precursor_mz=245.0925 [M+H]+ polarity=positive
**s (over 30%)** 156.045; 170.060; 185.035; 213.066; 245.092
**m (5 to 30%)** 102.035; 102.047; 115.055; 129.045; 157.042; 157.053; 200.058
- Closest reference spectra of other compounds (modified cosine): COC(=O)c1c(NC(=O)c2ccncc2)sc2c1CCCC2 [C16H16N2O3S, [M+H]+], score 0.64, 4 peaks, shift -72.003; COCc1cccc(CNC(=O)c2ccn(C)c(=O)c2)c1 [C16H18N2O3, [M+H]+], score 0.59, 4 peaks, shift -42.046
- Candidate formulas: C13H12N2O3 (+1.8 ppm), C10H19ClF2S (-4.8 ppm), C11H17O4P (-5.0 ppm), C7H14F2N2O5 (-7.6 ppm); 21 CHNOPSFCl formulas within 10 ppm
- Neutral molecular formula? C13H12N2O3
- Assign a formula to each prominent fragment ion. 213.066 C12H9N2O2+; 200.058 C11H8N2O2+; 185.035 C10H5N2O2+
- functional_groups: methoxy, benzene ring, furan
- What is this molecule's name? 3-(1-benzofuran-2-yl)-5-(2-methoxyethyl)-1,2,4-oxadiazole
- Top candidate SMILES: COCCc1nc(-c2cc3ccccc3o2)no1
- Which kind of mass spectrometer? Bruker timsTOF Pro 2
- Which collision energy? stepped 20/40/60 eV
- Collision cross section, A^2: 149.7
